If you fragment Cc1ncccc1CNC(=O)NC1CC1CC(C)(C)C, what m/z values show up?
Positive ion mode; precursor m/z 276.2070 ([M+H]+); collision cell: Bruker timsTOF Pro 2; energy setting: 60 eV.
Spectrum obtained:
large: 106.0654 [C7H8N+]. medium: 77.0390 [C6H5+],78.0344 [C5H4N+],79.0545,149.0714 [C8H9N2O+]. small: 80.0498 [C5H6N+],121.0769 [C7H9N2+].
CCS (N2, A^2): 177.7
